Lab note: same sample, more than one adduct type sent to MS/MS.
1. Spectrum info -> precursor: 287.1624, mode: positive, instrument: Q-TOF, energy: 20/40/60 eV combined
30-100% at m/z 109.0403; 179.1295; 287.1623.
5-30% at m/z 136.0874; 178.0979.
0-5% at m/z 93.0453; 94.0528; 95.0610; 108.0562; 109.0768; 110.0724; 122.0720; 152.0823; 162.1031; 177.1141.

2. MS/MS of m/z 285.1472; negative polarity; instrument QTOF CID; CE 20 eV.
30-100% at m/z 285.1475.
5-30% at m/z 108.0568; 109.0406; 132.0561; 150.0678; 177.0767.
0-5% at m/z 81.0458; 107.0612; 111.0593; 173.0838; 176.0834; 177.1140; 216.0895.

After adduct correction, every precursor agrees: 286.1551 from 287.1624 as [M+H]+, 286.1545 from 285.1472 as [M-H]-.
formula	C14H18N6O
fragments	from the [M-H]- precursor, 177.0767 C8H9N4O-; 150.0678 C7H8N3O-; 132.0561 C7H6N3-; 109.0406 C5H5N2O-; 108.0568 C5H6N3-
smiles	Cc1cc(C(=O)N2CCN(c3ccnc(C)n3)CC2)[nH]n1
name	2-methyl-4-[4-(3-methyl-1H-pyrazole-5-carbonyl)piperazin-1-yl]pyrimidine
